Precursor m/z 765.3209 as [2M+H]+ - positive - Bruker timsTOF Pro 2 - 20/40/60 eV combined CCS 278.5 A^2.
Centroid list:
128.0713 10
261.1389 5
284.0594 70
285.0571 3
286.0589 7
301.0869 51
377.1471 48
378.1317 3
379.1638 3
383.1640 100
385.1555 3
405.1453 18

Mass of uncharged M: 382.1562. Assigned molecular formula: C18H26N2O5S. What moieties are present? amide, sulfonamide, benzene ring, morpholine. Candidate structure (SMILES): C1(NS(=O)(=O)c2ccc(OCC(=O)N3CCOCC3)cc2)CCCCC1.
